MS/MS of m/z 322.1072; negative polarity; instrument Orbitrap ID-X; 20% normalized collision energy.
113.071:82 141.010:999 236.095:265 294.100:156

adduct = [M-H]-
candidate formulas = C14H18ClN5O2 (-1.3 ppm), C8H19F2N3O8 (+1.4 ppm), C9H15F2N7O4 (-2.7 ppm); 30 CHNOPSFCl formulas within 5 ppm
formula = C14H18ClN5O2
name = N-(2-butyl-2H-tetrazol-5-yl)-2-(4-chloro-2-methylphenoxy)acetamide
smiles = CCCCn1nnc(NC(=O)COc2ccc(Cl)cc2C)n1
